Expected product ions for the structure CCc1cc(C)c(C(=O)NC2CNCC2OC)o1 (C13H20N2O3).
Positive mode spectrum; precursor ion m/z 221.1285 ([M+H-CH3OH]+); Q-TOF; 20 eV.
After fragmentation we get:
(221.128, 100)(C12H17N2O2+) (154.087, 74)(C8H12NO2+) (68.049, 52)(C4H6N+) (137.060, 27)(C8H9O2+) (109.029, 3)(C6H5O2+) (70.066, 2)(C4H8N+)
CCS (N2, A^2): 149.0
